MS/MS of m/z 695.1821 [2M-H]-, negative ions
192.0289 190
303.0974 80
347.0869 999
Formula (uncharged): C17H17FN2O3S. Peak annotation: 347.0869 C17H16FN2O3S-; 303.0974 C16H16FN2OS-; 192.0289 C10H7FNS-. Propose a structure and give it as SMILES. CC1(C(=O)O)CCN(C(=O)c2cnc(Cc3ccc(F)cc3)s2)C1. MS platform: Bruker timsTOF Pro 2. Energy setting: 40 eV. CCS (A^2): 248.1.
